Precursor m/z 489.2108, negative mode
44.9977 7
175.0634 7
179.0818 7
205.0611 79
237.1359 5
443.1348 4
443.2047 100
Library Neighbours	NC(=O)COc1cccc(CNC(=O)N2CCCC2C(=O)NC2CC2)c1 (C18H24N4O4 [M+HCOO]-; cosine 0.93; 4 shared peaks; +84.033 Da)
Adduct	[M+HCOO]-
Formula	C21H28N6O5
Fragments	443.2047 C21H27N6O5-; 205.0611 C10H9N2O3-; 179.0818 C9H11N2O2-
Neutral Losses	CH2O2 (formic acid from the adduct) to 443.2047
Rdbe	11
Groups	amide; nitro; urea; benzene ring; morpholine; pyrazole
Smiles	C(CC)(NC(=O)Nc1cnn(CC(=O)N2CC(C)OC(C)C2)c1)c1cccc([N+](=O)[O-])c1
Instrument	Orbitrap ID-X
Collision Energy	NCE 20
